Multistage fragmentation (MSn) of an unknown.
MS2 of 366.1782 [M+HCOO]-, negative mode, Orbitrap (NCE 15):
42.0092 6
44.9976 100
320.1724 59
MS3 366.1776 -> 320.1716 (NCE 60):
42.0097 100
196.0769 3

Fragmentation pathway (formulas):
C16H24N5O5- -(CH2O2)-> C15H22N5O3-
Deduce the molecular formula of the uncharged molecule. C15H23N5O3. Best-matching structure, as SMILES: n1nnc(NCc2ccc(OC)c(OC)c2OC)n1CCCC.
